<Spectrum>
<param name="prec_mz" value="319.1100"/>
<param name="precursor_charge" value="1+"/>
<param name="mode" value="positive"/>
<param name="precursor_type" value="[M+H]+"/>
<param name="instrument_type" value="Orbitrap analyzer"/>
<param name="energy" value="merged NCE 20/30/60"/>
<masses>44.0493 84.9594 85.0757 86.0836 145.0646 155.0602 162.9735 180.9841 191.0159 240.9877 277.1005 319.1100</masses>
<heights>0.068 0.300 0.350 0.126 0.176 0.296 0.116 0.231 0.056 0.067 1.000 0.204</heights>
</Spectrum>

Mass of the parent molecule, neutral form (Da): 318.1038. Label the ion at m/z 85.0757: C4H9N2+. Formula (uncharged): C16H18N2O3S. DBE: 9. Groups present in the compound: amide; sulfonamide; benzene ring; piperazine. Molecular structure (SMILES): CC(=O)N1CCN(S(=O)(=O)c2cccc3ccccc23)CC1. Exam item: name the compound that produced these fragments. 1-acetyl-4-(naphthylsulfonyl)piperazine.
